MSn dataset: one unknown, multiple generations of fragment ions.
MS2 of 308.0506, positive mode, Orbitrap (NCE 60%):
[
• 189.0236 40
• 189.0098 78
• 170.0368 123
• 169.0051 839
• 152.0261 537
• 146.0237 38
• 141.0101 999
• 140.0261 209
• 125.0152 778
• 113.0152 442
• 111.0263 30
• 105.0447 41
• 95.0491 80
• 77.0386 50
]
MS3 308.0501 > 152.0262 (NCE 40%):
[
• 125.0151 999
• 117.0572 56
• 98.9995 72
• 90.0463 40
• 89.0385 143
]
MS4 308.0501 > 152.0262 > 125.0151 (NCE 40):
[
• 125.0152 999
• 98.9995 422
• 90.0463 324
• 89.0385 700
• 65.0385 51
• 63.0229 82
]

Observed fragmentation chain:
C15H15ClNO2S+ -(C7H8O2S)-> C8H7ClN+ -(CHN)-> C7H6Cl+
What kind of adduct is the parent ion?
[M+H]+
Composition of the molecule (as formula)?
C15H14ClNO2S
Molecule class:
Carboxylic acids and derivatives
Write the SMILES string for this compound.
O=C(O)C(c1ccccc1Cl)N1CCc2sccc2C1
Compound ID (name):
clopidogrel carboxylic acid
